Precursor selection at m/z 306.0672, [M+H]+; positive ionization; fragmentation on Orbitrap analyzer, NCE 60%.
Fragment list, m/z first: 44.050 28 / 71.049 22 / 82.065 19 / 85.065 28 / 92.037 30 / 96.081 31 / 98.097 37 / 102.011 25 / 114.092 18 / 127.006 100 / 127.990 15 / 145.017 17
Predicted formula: C11H16ClN3O3S
What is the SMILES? Nc1ncc(Cl)cc1S(=O)(=O)N1CCCC(O)CC1
